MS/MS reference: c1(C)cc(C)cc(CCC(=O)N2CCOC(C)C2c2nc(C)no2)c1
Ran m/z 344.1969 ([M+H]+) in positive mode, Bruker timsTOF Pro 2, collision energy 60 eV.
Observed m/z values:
30-100%	133.102 [C10H13+], 119.087 [C9H11+], 100.077 [C5H10NO+]
5-30%	131.087 [C10H11+], 118.078 [C9H10+], 117.071 [C9H9+], 115.055 [C9H7+], 105.071 [C8H9+], 103.055 [C8H7+], 91.055 [C7H7+], 82.066 [C5H8N+]
0-5%	161.097 [C11H13O+], 104.063 [C8H8+], 93.071 [C7H9+], 79.056, 77.040 [C6H5+]
CCS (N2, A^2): 174.2
